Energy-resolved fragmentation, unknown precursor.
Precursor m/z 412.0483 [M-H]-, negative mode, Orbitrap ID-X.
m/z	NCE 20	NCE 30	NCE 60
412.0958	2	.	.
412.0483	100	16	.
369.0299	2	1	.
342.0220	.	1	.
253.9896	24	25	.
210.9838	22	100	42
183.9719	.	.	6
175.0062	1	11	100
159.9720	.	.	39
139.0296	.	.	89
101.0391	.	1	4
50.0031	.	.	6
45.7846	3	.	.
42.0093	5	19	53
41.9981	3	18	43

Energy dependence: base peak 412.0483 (C18H12Cl2N7O-) at low CE -> 175.0062 (C9H4ClN2-) at high CE.
- Fragment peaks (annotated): 253.9896 C10H6Cl2N3O-; 210.9838 C9H5Cl2N2-; 175.0062 C9H4ClN2-; 139.0296 C9H3N2-; 41.9981 CNO-
- Formula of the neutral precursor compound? C18H13Cl2N7O
- SMILES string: O=C(NC(c1ccccc1)c1nn[nH]n1)c1ccn(-c2ccc(Cl)cc2Cl)n1
